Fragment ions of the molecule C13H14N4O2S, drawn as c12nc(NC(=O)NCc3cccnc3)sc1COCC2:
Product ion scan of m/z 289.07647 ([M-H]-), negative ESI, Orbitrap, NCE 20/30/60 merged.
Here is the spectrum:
# dominant (> 30 %)
125.01727; 155.02783
# intermediate (5–30 %)
50.00311; 56.97992; 83.99079; 150.99652; 259.06514; 289.07596
